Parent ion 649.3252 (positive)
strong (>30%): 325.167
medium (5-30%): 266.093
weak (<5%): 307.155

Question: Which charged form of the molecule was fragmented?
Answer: [2M+H]+
Question: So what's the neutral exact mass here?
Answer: 324.1586
Question: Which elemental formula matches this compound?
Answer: C18H20N4O2
Question: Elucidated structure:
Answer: CCN(C)C(=O)c1cccc(NC(=O)c2ccnc(C3CC3)n2)c1
Question: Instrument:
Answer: Bruker timsTOF Pro 2
Question: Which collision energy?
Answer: 40 eV
Question: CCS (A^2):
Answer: 252.2
